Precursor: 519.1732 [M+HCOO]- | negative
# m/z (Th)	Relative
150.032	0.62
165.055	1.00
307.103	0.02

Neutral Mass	474.1737
Candidate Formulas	C24H33Cl2FO4 (+2.1 ppm), C17H26F4N4O7 (+2.6 ppm), C21H30O12 (+2.7 ppm); 147 CHNOPSFCl formulas within 5 ppm
Formula	C21H30O12
Fragments	165.055 C9H9O3-, 150.032 C8H6O3-
Class	Carbohydrates and carbohydrate conjugates
Smiles	COc1cc(C(C)=O)ccc1OC1OC(COC2OC(C)C(O)C(O)C2O)C(O)C(O)C1O
Name	2-methoxy-4-acetylphenol 1-O-alpha-rhamnopyranosyl-(1''->6')-beta-glucopyranoside
Instrument	Orbitrap ID-X
Collision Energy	merged NCE 15/20/60
